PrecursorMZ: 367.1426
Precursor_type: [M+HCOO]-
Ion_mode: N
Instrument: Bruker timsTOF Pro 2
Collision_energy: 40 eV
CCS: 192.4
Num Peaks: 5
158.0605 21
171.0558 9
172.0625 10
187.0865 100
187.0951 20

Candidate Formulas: C17H23ClN2O2 (-1.3 ppm), C18H18N4O2 (+4.4 ppm), C15H22ClF3N2 (+6.3 ppm); 37 CHNOPSFCl formulas within 10 ppm
Formula: C18H18N4O2
Groups: methoxy; urea; benzene ring; pyridine
Name: 3-[(2-methoxyquinolin-4-yl)methyl]-1-[(pyridin-3-yl)methyl]urea
Smiles: COc1cc(CNC(=O)NCc2cccnc2)c2ccccc2n1
